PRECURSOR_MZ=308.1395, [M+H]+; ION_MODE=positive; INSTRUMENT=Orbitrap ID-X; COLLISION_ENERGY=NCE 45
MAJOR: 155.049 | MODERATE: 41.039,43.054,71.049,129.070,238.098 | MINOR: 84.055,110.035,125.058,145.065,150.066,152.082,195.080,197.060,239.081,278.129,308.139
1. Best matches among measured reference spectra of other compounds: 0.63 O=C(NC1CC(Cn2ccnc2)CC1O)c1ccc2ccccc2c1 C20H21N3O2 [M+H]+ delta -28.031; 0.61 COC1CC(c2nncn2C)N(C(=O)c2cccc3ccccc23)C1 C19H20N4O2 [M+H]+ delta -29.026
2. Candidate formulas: C18H17N3O2 (+0.5 ppm), C12H23Cl2N5 (-2.7 ppm), C15H18FN3O3 (-3.2 ppm); 17 CHNOPSFCl formulas within 5 ppm
3. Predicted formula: C18H17N3O2
4. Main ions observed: 238.098 C14H12N3O+, 155.049 C11H7O+, 129.070 C10H9+, 71.049 C4H7O+, 43.054 C3H7+
5. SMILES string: C1CC(n2cc(NC(=O)c3cccc4ccccc34)cn2)CO1
